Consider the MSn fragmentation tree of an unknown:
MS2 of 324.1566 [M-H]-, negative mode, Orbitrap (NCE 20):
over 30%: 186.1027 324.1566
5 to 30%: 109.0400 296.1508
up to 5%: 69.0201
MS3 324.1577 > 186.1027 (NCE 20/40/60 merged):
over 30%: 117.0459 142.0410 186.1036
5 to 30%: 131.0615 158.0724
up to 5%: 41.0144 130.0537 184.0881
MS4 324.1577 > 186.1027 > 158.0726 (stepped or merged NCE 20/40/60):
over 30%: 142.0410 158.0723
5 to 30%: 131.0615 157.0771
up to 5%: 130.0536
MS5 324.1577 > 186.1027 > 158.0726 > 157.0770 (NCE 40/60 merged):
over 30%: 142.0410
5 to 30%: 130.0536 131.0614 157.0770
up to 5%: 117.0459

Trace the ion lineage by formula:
C16H18N7O- -(C5H6N4O)-> C11H12N3- -(C2H4)-> C9H8N3-
{"formula": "C16H19N7O", "smiles": "O=C(CCCn1cnnn1)N1CCCC1c1nc2ccccc2[nH]1"}
